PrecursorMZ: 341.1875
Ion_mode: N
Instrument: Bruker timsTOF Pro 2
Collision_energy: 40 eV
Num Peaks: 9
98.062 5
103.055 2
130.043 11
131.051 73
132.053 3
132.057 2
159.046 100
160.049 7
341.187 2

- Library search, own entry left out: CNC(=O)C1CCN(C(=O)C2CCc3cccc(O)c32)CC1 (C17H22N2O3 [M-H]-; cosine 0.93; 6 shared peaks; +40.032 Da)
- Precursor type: [M-H]-
- What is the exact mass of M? 342.1943
- Suggest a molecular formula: C20H26N2O3
- Product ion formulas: 159.046 C10H7O2-, 131.051 C9H7O-, 130.043 C9H6O-, 98.062 C5H8NO-
- Predicted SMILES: O=C(C1CCc2cccc(O)c21)N1CCC(N2CCCCC2=O)CC1
